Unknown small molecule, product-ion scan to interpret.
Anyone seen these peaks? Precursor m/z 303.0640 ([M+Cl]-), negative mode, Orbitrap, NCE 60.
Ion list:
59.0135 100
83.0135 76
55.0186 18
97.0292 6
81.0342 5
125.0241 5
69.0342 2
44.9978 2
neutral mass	268.0947
precursor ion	C13H16ClO6-
fragments	83.0135 C4H3O2-; 59.0135 C2H3O2-; 55.0186 C3H3O-
diagnostic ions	59.0135 = acetate or sugar cross-ring ion
formula	C13H16O6
rdbe	6
class	Lactones / Gamma butyrolactones
groups	lactone, alcohol, benzene ring
smiles	O=C1CC(O)C(C(O)C(O)C(O)c2ccccc2)O1
name	(4R,5S)-4-hydroxy-5-[(1S,2R,3R)-1,2,3-trihydroxy-3-phenylpropyl]oxolan-2-one
